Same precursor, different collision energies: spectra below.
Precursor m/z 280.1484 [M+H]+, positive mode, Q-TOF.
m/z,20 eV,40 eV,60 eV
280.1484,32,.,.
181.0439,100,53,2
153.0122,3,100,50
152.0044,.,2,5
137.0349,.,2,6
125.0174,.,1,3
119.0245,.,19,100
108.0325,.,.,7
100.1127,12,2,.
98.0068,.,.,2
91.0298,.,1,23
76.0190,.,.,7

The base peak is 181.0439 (C8H9N2OS+) when the collision energy is low and 119.0245 (C6H3N2O+) when it is high.
For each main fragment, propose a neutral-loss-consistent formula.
181.0439 C8H9N2OS+; 153.0122 C6H5N2OS+; 119.0245 C6H3N2O+; 100.1127 C6H14N+; 91.0298 C5H3N2+
What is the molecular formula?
C14H21N3OS
Which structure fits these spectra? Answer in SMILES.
CCSc1ccc(NC(=O)N2CCCCCC2)cn1
